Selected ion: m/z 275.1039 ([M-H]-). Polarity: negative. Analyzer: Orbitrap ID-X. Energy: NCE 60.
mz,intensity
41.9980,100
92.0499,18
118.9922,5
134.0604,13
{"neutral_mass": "276.1110", "formula": "C14H16N2O4", "fragments": "92.0499 C6H6N-; 41.9980 CNO-", "groups": "carboxylic acid; amide; benzene ring", "smiles": "CC(=O)Nc1ccc(C(=O)NCC2(C(=O)O)CC2)cc1"}
